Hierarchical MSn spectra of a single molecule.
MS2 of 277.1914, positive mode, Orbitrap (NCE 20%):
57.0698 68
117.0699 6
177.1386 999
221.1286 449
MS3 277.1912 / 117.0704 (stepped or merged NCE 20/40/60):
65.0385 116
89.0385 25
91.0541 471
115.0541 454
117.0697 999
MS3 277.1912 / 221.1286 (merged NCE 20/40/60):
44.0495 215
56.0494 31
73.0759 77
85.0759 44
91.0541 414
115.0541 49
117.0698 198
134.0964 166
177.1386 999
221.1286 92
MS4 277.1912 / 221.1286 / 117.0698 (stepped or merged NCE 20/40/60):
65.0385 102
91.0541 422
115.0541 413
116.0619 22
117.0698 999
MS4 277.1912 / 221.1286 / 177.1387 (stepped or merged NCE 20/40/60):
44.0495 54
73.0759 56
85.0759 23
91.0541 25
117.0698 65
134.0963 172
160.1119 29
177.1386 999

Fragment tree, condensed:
C16H25N2O2+, minus C7H16N2O2 gives C9H9+
C16H25N2O2+, minus C4H8 gives C12H17N2O2+, minus C3H8N2O2 gives C9H9+
C16H25N2O2+, minus C4H8 gives C12H17N2O2+, minus CO2 gives C11H17N2+
adduct: [M+H]+
formula: C16H24N2O2
name: 1-BOC-3-BENZYLPIPERAZINE
smiles: CC(C)(C)OC(=O)N1CCNC(Cc2ccccc2)C1
